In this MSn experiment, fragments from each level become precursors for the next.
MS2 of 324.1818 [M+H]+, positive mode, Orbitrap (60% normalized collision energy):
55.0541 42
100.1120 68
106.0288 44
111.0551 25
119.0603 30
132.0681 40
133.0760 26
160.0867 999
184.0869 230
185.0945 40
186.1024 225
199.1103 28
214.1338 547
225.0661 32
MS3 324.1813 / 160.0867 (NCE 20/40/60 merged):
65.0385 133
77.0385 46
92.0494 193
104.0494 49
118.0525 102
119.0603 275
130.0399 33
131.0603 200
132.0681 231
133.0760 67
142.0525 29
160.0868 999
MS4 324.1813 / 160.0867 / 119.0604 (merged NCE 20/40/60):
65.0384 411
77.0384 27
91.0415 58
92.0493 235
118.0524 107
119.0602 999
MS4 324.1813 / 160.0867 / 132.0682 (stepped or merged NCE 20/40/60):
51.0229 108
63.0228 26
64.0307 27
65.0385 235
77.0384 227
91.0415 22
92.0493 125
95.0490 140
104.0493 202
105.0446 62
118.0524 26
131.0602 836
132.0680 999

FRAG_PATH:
C18H22N5O+, minus C9H12N2O gives C9H10N3+, minus C2H3N gives C7H7N2+
C18H22N5O+, minus C9H12N2O gives C9H10N3+, minus CH2N gives C8H8N2+
{"formula": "C18H21N5O", "smiles": "c1ccc2nc(N3CCC(COc4ccc(C)nn4)C3)n(C)c2c1"}
